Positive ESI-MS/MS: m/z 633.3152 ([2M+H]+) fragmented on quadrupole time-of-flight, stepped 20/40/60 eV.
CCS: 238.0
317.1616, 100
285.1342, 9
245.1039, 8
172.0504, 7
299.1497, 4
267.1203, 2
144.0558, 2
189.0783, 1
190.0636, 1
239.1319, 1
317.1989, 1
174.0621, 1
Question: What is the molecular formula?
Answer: C16H20N4O3
Question: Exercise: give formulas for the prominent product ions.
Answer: 317.1616 C16H21N4O3+, 299.1497 C16H19N4O2+, 285.1342 C15H17N4O2+, 245.1039 C12H13N4O2+, 172.0504 C9H6N3O+
Question: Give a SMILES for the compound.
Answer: COC1CN(C(=O)c2ccnc(-c3ncc[nH]3)c2)C(C)(CO)C1
Question: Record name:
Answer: {1-[2-(1H-imidazol-2-yl)pyridine-4-carbonyl]-4-methoxy-2-methylpyrrolidin-2-yl}methanol
